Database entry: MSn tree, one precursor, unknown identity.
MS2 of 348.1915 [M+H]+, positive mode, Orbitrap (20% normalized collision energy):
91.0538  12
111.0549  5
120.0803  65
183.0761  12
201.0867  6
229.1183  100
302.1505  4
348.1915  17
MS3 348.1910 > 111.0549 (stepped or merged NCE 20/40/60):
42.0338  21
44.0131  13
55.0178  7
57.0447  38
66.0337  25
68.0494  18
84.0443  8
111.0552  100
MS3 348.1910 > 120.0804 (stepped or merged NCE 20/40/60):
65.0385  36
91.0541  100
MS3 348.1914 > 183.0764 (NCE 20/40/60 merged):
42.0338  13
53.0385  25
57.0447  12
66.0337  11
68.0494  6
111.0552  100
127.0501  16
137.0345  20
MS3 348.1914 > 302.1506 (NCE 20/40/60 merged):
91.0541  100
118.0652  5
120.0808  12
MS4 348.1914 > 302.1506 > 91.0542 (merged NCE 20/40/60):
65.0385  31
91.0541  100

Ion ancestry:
C18H26N3O4+ -(C13H19NO3)-> C5H7N2O+
C18H26N3O4+ -(C10H16N2O4)-> C8H10N+
C18H26N3O4+ -(C10H15NO)-> C8H11N2O3+
C18H26N3O4+ -(C2H6O)-> C16H20N3O3+ -(C9H13N3O3)-> C7H7+
{"formula": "C18H25N3O4", "smiles": "CCOC(=O)NN=C1CCN(Cc2ccccc2)CC1C(=O)OCC"}
